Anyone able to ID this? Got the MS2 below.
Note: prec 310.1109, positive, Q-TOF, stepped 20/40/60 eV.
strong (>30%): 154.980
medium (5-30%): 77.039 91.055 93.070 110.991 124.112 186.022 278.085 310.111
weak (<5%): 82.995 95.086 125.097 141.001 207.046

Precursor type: [M+H]+. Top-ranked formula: C15H19NO4S. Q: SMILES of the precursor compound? COC1CC(N(C)C(=O)c2ccc(C(=O)O)s2)C12CCC2.
